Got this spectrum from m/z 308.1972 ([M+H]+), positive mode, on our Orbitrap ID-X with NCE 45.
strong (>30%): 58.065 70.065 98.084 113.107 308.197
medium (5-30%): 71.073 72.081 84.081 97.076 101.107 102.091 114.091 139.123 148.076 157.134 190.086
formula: C16H25N3O3
smiles: CC(=O)Nc1ccc(OCC(O)CN2CCN(C)CC2)cc1
